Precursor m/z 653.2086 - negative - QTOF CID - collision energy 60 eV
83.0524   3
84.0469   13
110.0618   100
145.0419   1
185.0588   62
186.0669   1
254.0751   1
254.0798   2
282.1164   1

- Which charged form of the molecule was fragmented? [2M-H]-
- Top-ranked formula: C16H16F3NO3
- What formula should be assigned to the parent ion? C32H31F6N2O6-
- Which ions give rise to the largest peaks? 185.0588 C10H8F3-, 84.0469 C4H6NO-
- Annotation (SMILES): c1ccc(C(F)(F)F)cc1C1CCN(C(=O)C2(C(=O)O)CC2)C1
